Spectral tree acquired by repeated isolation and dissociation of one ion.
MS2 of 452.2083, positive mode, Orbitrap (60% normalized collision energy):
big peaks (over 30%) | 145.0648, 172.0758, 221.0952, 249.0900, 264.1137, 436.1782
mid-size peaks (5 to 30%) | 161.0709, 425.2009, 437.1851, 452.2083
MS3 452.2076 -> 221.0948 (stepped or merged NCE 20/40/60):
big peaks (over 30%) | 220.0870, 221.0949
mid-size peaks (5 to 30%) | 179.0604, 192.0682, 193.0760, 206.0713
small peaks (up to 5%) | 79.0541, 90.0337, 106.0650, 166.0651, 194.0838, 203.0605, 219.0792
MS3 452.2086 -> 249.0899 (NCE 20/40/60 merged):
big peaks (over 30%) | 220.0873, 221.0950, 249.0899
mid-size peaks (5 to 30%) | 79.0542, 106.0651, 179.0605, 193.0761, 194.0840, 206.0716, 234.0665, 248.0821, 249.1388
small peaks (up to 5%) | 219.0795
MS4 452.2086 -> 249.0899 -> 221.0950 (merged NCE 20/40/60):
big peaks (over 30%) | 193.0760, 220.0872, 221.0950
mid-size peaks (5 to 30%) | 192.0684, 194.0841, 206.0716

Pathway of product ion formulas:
C27H26N5O2+ -(C13H15N2O2)-> C14H11N3+
Q: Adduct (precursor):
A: [M+H]+
Q: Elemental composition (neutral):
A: C27H25N5O2
Q: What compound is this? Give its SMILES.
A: COc1ccc2c(Nc3cc(NC(=O)c4cccc(C(C)(C)C#N)c4)ccc3C)ncnc2c1
